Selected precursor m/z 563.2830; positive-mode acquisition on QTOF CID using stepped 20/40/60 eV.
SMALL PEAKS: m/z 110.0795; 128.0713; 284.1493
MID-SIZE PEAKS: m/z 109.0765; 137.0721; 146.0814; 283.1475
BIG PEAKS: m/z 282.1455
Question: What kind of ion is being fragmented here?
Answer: [2M+H]+
Question: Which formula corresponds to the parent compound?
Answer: C13H19N3O4
Question: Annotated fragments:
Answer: 282.1455 C13H20N3O4+, 137.0721 C7H9N2O+, 109.0765 C6H9N2+
Question: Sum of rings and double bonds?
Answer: 6
Question: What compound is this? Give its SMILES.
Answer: Cc1n[nH]c(C)c1CC(=O)N1CCOC(CC(=O)O)C1
